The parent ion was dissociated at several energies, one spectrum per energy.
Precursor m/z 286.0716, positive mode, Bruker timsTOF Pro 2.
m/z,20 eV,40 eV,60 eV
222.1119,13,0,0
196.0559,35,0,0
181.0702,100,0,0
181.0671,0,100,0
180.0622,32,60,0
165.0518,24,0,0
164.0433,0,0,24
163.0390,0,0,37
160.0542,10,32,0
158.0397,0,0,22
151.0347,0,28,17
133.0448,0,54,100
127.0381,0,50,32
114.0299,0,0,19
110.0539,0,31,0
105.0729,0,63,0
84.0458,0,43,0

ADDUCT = [M+H-H2O]+
FRAGMENTS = 180.0622 C10H8F2N+; 165.0518 C10H7F2+; 164.0433 C10H6F2+; 160.0542 C10H7FN+; 158.0397 C10H5FN+; 151.0347 C9H5F2+; 133.0448 C9H6F+; 84.0458 C4H6NO+
FORMULA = C13H15F2NO3S
SMILES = O=S(=O)(C1CC1)N1CC(O)CC1c1cc(F)ccc1F
